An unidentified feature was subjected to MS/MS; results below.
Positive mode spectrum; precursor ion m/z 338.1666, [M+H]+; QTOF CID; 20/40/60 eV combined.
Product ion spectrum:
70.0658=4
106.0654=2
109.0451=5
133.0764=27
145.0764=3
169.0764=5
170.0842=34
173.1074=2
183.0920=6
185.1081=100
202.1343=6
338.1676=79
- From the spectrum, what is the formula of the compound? C20H20FN3O
- Report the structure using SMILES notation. c12cc(C)ccc1[nH]c(C1CCCN1C(=O)Cc1ccc(F)cc1)n2
